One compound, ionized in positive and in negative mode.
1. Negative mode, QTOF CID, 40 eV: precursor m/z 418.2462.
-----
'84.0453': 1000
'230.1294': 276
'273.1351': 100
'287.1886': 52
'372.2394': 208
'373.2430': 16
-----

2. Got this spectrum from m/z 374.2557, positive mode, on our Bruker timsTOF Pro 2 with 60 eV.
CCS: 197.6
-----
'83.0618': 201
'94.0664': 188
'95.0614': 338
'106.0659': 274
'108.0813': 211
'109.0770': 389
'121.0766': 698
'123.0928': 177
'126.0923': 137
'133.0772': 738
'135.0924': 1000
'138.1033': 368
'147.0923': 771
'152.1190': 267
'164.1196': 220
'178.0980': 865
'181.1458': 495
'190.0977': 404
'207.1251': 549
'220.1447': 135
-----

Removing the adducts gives 373.2480 from 418.2462 as [M+HCOO]-, 373.2484 from 374.2557 as [M+H]+.
Determine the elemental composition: C20H31N5O2. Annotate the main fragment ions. from the [M+H]+ precursor, 178.0980 C9H12N3O+; 147.0923 C9H11N2+; 135.0924 C8H11N2+; 133.0772 C8H9N2+; 121.0766 C7H9N2+. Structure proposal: CN(C(=O)N1CC(CNC(=O)C2CC2)C(c2cncn2C)C1)C1CCCC1.
